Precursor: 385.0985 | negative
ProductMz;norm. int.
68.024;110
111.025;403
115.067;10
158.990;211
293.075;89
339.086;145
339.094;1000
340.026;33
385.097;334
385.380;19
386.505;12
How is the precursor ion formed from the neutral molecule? [M+HCOO]-. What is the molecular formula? C14H17FN4O3S. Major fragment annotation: 339.094 C14H16FN4O3S-; 68.024 C2H2N3-. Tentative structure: O=S(=O)(c1cccc(F)c1)N1CCCC(O)(Cn2ccnn2)C1. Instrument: Bruker timsTOF Pro 2. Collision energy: 20 eV. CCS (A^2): 178.5.
